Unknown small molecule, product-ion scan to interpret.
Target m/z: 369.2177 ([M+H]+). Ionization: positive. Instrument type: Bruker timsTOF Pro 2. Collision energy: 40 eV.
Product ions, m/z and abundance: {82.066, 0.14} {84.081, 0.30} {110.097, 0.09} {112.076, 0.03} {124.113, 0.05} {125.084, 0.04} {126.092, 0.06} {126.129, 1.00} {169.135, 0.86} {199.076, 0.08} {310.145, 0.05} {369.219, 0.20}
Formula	C22H28N2O3
Smiles	CC(C)N1CCC(NC(=O)COc2ccc(Oc3ccccc3)cc2)CC1
Name	2-(4-phenoxyphenoxy)-N-[1-(propan-2-yl)piperidin-4-yl]acetamide
